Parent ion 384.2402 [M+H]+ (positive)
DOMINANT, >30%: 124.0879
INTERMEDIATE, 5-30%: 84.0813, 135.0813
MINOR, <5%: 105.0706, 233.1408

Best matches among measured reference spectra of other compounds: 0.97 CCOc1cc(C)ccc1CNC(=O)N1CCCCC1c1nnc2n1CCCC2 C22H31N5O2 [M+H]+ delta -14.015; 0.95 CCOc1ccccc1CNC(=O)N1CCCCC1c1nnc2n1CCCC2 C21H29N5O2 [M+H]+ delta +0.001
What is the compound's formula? C21H29N5O2
Formula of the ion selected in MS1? C21H30N5O2+
Identify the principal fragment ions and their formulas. 233.1408 C12H17N4O+; 135.0813 C9H11O+; 124.0879 C6H10N3+; 84.0813 C5H10N+
Structural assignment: C1(c2nnc3n2CCCC3)CCCCN1C(=O)NCc1ccc(C)cc1OC
Which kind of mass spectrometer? Bruker timsTOF Pro 2
Energy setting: 40 eV
CCS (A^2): 190.6
